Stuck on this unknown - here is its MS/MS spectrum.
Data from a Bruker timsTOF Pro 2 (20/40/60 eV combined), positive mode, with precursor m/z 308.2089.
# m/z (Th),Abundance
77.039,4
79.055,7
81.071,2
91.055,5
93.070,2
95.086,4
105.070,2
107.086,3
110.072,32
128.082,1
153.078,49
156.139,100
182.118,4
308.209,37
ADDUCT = [M+H]+
FRAGMENTS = 182.118 C10H16NO2+, 156.139 C9H18NO+, 153.078 C6H9N4O+, 110.072 C5H8N3+, 95.086 C7H11+, 91.055 C7H7+, 79.055 C6H7+, 77.039 C6H5+
FORMULA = C15H25N5O2
RDBE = 6
GROUPS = methoxy, urea
SMILES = CCc1nc(CNC(=O)N2CC(COC)(C3CCC3)C2)n[nH]1
